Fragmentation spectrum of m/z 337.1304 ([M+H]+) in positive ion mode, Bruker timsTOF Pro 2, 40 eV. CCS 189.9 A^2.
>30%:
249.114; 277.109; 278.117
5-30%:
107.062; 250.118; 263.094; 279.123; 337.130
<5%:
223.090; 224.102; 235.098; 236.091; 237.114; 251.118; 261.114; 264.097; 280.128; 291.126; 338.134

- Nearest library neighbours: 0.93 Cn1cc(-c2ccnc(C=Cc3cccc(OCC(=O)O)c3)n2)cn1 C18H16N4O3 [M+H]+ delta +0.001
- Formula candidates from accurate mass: C12H22Cl2N6O (-0.3 ppm), C15H17FN4O4 (-0.8 ppm), C18H16N4O3 (+2.6 ppm), C13H22FN2O5P (-5.7 ppm), C15H20N4O3S (-7.4 ppm); 66 CHNOPSFCl formulas within 10 ppm
- Predicted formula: C18H16N4O3
- Give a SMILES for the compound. O=C(O)COc1ccc(C=Cc2nccc(-c3cnn(C)c3)n2)cc1
